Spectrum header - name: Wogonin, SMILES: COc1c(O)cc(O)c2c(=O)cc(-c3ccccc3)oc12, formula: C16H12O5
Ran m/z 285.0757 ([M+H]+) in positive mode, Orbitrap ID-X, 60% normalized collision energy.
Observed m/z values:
270.0529 (100, C15H10O5+), 179.0497 (35), 168.0058 (25), 168.0574 (16), 241.0502 (14, C14H9O4+), 242.0579 (12, C14H10O4+), 269.0450 (11, C15H9O5+), 140.0107 (11), 144.0573 (10), 131.0493 (8), 171.0446 (8)
